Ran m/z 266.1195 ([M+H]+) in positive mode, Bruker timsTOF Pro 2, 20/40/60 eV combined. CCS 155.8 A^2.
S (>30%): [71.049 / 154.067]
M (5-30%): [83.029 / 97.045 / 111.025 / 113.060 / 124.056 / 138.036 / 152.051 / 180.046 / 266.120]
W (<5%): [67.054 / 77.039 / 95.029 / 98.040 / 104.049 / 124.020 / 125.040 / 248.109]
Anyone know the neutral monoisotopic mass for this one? 265.1114. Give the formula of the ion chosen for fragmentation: C14H17FNO3+. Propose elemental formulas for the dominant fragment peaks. 180.046 C9H7FNO2+; 154.067 C8H9FNO+; 71.049 C4H7O+. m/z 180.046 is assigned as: C9H7FNO2+. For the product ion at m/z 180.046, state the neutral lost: C5H10O. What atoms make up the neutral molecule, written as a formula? C14H16FNO3. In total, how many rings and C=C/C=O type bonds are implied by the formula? 7. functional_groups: amide, benzene ring, aryl fluoride. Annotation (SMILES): O=C(CC1CCCO1)N1CCOc2ccc(F)cc21.
